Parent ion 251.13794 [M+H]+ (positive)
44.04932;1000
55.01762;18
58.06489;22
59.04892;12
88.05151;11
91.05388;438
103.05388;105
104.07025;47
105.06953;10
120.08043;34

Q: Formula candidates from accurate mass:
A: C7H19N6O2P (-0.2 ppm), C8H19ClN6O (-0.9 ppm), C13H21ClF2 (+2.7 ppm), C11H20F2N2S (-3.4 ppm), C13H18N2O3 (-4.3 ppm)
Q: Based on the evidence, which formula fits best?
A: C13H18N2O3
Q: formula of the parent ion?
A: C13H19N2O3+
Q: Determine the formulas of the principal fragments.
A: 103.05388 C8H7+, 91.05388 C7H7+, 44.04932 C2H6N+
Q: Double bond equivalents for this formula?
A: 6
Q: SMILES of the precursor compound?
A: COC(=O)C(C)NC(=O)C(CN)c1ccccc1
Q: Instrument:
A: Orbitrap ID-X
Q: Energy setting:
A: NCE 60
